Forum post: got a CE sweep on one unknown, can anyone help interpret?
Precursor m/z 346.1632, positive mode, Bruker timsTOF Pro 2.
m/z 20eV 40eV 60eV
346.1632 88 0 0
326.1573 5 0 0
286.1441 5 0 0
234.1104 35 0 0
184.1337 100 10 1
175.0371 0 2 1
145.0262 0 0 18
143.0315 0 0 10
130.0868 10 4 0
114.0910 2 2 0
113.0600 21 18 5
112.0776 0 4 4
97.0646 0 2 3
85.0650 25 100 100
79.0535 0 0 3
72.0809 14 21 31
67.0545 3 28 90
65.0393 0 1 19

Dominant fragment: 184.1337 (C10H18NO2+) at low energy, 85.0650 (C5H9O+) at high energy.
Q: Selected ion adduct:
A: [M+H]+
Q: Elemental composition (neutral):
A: C17H22F3NO3
Q: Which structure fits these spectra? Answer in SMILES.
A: CCC(CNC(=O)C1CCOCC1)Oc1cccc(C(F)(F)F)c1
Q: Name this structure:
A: N-{2-[3-(trifluoromethyl)phenoxy]butyl}oxane-4-carboxamide
